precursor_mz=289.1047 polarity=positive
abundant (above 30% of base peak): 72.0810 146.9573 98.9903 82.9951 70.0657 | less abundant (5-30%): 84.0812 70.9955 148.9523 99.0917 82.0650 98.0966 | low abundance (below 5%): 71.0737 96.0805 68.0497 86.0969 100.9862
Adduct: [M+H]+
Neutral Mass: 288.0966
Formula: C12H20N2O2S2
Name: 2-ethyl-4-methyl-1-(thiophene-2-sulfonyl)-1,4-diazepane
Smiles: CCC1CN(C)CCCN1S(=O)(=O)c1cccs1
Instrument: Bruker timsTOF Pro 2
Collision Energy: 60 eV
Ccs: 157.8
